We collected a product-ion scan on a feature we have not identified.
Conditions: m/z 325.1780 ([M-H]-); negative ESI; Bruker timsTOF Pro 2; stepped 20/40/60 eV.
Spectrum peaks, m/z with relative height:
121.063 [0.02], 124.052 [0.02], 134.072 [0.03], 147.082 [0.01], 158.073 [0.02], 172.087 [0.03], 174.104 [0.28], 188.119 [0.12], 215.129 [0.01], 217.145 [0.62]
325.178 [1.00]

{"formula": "C17H22N6O", "name": "3-cyclopropyl-5-[(3R,4R)-4-cyclopropyl-1-(3-methyl-1H-pyrazole-5-carbonyl)pyrrolidin-3-yl]-1H-1,2,4-triazole", "smiles": "Cc1cc(C(=O)N2CC(c3nc(C4CC4)n[nH]3)C(C3CC3)C2)[nH]n1"}
